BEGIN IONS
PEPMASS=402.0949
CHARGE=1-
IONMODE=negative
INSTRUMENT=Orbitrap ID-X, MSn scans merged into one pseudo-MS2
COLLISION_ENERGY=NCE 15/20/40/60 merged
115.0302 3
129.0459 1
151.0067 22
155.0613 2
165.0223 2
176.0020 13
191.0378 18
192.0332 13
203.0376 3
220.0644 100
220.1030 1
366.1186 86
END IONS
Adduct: [M+Cl]-
Formula: C18H20ClF2N3O
Fragments: 366.1186 C18H19ClF2N3O-, 220.0644 C11H11ClN3-, 192.0332 C9H7ClN3-, 191.0378 C10H8ClN2-, 176.0020 C8H3ClN3-, 151.0067 C7H4ClN2-
Rdbe: 9
Smiles: c12ccc(Cl)cc1[nH]c(C1CCCN1C(=O)C1CCC(F)(F)CC1)n2
